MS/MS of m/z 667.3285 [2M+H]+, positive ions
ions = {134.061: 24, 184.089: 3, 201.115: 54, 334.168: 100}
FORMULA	C16H20FN5O2
PRECURSOR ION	C32H41F2N10O4+
SMILES	Cc1ccc(CC(=O)NCC2CC(F)CN2c2nnc(C)o2)cn1
INSTRUMENT	Bruker timsTOF Pro 2
COLLISION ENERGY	stepped 20/40/60 eV
CCS	230.2
